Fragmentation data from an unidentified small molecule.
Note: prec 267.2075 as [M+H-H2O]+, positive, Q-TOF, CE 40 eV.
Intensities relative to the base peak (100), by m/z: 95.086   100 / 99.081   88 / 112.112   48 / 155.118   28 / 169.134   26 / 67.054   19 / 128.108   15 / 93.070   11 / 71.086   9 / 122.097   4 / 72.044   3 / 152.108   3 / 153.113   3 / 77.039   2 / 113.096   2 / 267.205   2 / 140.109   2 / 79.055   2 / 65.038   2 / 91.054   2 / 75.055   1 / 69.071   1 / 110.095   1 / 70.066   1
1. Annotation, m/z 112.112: C7H14N+
2. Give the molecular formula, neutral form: C15H28N2O3
3. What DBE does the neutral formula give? 3
4. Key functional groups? amide, alcohol
5. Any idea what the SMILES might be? CC(C)(C)CC(=O)NCC(=O)NC1CCCCC1CO
